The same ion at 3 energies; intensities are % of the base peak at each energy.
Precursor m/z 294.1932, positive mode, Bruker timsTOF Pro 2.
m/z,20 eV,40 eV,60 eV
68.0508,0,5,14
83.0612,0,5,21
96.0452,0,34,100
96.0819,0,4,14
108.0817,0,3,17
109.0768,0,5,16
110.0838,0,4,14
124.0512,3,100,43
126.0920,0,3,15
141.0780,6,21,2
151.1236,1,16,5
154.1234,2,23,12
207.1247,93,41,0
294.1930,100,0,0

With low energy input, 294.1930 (C14H24N5O2+) is the prominent product ion; with high energy input, 96.0452 (C5H6NO+) is.
{"adduct": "[M+H]+", "fragments": "207.1247 C10H15N4O+; 154.1234 C9H16NO+; 151.1236 C9H15N2+; 141.0780 C5H9N4O+; 126.0920 C7H12NO+; 124.0512 C5H6N3O+; 110.0838 C6H10N2+; 109.0768 C6H9N2+", "formula": "C14H23N5O2", "smiles": "Cc1c(C(=O)NC2CCCC2N2CCC(O)C2)nnn1C", "name": "N-[(1R,2S)-2-(3-hydroxypyrrolidin-1-yl)cyclopentyl]-1,5-dimethyl-1H-1,2,3-triazole-4-carboxamide"}
